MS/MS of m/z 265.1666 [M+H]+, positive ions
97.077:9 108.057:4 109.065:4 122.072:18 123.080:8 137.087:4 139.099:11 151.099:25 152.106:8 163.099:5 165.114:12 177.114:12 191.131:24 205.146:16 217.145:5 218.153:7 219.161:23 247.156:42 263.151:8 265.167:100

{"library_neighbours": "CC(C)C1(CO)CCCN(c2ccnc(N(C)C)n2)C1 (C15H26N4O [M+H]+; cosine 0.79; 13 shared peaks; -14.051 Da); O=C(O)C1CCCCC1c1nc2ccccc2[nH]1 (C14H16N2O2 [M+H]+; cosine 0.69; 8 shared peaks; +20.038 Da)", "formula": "C13H20N4O2", "precursor_ion": "C13H21N4O2+", "smiles": "CN(C)c1nccc(N2CCCC(CC(=O)O)C2)n1", "instrument": "Bruker timsTOF Pro 2", "collision_energy": "40 eV", "ccs": "159.6"}
